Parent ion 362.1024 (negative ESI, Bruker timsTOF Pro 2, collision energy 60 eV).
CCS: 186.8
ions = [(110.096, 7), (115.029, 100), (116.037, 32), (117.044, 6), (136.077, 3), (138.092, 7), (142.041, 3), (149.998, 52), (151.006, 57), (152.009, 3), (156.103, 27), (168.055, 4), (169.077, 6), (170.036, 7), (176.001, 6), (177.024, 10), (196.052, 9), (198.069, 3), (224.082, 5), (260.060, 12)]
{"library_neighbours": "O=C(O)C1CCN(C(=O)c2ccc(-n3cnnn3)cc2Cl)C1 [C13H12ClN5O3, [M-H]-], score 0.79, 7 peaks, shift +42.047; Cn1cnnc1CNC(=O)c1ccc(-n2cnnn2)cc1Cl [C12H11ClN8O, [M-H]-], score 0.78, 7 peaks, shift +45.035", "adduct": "[M-H]-", "formula": "C16H18ClN5O3", "groups": "carboxylic acid; amide; benzene ring; piperidine; aryl chloride", "smiles": "O=C(O)CCC1CCCCN1C(=O)c1ccc(-n2cnnn2)cc1Cl"}
